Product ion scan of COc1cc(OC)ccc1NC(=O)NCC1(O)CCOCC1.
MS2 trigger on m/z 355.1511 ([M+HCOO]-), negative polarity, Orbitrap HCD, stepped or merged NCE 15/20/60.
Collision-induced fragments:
41.9980|26 44.9977|67 122.0241|8 137.0474|5 156.0658|100 309.1449|64 355.1502|3
